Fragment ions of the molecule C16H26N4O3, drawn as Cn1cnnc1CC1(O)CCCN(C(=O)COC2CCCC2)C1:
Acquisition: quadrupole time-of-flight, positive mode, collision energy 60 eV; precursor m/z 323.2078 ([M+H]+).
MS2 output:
strong (>30%): 96.082 [C6H10N+]
medium (5-30%): 84.057 [C3H6N3+] 97.064 [C6H9O+] 98.072 [C4H8N3+] 100.077 [C5H10NO+] 150.104 [C8H12N3+] 162.104 [C9H12N3+] 179.131 [C9H15N4+]
CCS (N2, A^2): 176.2
